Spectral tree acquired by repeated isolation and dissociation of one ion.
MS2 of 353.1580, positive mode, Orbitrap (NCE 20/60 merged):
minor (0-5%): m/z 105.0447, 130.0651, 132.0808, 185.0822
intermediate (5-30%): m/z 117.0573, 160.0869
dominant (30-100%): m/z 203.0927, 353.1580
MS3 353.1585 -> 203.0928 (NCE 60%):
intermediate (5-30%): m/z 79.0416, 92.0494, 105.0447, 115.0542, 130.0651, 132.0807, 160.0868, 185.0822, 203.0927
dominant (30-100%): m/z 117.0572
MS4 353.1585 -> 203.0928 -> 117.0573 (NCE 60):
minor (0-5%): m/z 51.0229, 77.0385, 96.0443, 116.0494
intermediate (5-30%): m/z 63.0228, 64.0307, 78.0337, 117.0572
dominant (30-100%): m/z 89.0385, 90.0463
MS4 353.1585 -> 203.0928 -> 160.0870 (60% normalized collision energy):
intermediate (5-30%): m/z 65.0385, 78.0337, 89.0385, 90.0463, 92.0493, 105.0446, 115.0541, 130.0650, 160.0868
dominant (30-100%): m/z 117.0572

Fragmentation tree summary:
C17H20F3N4O+ -(C7H9F3)-> C10H11N4O+ -(CHNO)-> C9H10N3+
1. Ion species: [M+H]+
2. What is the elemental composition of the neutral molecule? C17H19F3N4O
3. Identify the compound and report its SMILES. Cn1nc(-c2cccnc2)cc1C(=O)NC1(C(F)(F)F)CCCCC1
